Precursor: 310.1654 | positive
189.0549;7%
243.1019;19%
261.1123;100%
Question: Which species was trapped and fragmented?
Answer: [M+NH4]+
Question: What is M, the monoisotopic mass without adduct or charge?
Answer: 292.1311
Question: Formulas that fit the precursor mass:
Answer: C12H16F4N4 (+1.6 ppm), C16H20O5 (+1.7 ppm), C9H17F5N4O (-2.3 ppm), C17H16N4O (-2.9 ppm); 12 CHNOPSFCl formulas within 5 ppm
Question: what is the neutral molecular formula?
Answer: C16H20O5
Question: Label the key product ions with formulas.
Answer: 261.1123 C15H17O4+, 243.1019 C15H15O3+, 189.0549 C11H9O3+
Question: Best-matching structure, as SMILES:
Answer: COc1ccc2ccc(=O)oc2c1CC(O)C(C)(C)OC
Question: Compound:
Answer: 8-(2-hydroxy-3-methoxy-3-methylbutyl)-7-methoxychromen-2-one
Question: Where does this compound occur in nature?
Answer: Murraya paniculata
Question: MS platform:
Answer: Orbitrap ID-X
Question: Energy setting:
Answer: NCE 15
